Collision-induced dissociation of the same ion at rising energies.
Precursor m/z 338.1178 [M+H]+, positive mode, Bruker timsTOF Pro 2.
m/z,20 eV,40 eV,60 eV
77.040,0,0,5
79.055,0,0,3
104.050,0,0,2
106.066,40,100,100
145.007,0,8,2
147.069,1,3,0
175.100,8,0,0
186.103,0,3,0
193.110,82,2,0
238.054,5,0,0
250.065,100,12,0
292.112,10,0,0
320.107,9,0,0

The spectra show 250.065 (C11H12N3O2S+) as the strongest signal at low energy, with 106.066 (C7H8N+) taking its place at high energy.
What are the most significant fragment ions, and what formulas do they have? 250.065 C11H12N3O2S+; 193.110 C11H15NO2+; 106.066 C7H8N+
Proposed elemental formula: C15H19N3O4S
Library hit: 2-{[4-(1-methyl-1H-pyrazole-3-sulfonamido)phenyl]methyl}butanoic acid
Elucidated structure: CCC(Cc1ccc(NS(=O)(=O)c2ccn(C)n2)cc1)C(=O)O
